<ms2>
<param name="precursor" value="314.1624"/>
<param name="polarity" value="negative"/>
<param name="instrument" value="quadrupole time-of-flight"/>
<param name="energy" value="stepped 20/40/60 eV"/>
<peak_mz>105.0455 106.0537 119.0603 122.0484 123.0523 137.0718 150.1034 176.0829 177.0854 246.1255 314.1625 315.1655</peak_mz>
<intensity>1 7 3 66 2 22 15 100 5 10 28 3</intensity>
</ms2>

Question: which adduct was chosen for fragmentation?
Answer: [M-H]-
Question: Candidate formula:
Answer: C16H21N5O2
Question: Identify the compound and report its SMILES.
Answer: COc1ncc(C)cc1NC(=O)N1CCCCC1c1cn[nH]c1
Question: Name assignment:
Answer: N-(2-methoxy-5-methylpyridin-3-yl)-2-(1H-pyrazol-4-yl)piperidine-1-carboxamide
